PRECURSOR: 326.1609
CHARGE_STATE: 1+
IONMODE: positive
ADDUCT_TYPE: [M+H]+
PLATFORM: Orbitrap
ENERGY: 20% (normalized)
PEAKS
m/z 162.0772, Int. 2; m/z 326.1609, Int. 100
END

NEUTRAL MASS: 325.1539
FORMULA: C17H19N5O2
NAME: 6,7-dimethoxy-2-{5-methyl-[1,2,4]triazolo[1,5-a]pyrimidin-7-yl}-1,2,3,4-tetrahydroisoquinoline
SMILES: COc1cc2c(cc1OC)CN(c1cc(C)nc3ncnn13)CC2
